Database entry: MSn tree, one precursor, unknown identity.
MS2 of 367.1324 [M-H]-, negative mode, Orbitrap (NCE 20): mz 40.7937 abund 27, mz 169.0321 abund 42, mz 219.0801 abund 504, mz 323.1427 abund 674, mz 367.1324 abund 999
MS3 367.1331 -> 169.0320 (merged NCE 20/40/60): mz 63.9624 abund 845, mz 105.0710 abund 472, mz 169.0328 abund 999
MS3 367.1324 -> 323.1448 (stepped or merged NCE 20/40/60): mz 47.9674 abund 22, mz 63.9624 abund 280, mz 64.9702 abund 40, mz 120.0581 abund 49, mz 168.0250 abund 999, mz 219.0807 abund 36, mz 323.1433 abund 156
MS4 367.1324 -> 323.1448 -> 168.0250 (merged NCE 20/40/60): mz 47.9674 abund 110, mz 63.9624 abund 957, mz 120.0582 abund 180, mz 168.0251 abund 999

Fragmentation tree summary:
C17H23N2O5S- -(C9H14N2O3)-> C8H9O2S-
C17H23N2O5S- -(CO2)-> C16H23N2O3S- -(C8H15N2O)-> C8H8O2S-
Q: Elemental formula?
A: C17H24N2O5S
Q: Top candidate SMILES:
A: Cc1cc(S(=O)(=O)N2CCC3OCCN(C)C3C2)cc(C(=O)O)c1C
